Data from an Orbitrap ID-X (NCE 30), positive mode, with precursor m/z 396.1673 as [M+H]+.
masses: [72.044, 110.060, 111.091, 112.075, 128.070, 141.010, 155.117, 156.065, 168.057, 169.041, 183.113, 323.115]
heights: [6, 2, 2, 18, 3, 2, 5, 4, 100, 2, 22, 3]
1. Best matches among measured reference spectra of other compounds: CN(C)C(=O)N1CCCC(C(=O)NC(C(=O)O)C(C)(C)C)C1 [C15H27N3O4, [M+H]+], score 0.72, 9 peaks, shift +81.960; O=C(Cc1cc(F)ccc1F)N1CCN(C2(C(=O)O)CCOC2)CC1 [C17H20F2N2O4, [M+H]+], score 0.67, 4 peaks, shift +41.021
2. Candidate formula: C19H26ClN3O4
3. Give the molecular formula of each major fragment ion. 323.115 C16H20ClN2O3+; 183.113 C9H15N2O2+; 168.057 C9H11ClN+; 156.065 C7H10NO3+; 155.117 C8H15N2O+; 112.075 C6H10NO+; 72.044 C3H6NO+
4. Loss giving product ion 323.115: C3H7NO
5. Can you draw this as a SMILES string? CCC(NC(=O)C1CCN(C(=O)N(C)C)CC1)(C(=O)O)c1ccc(Cl)cc1
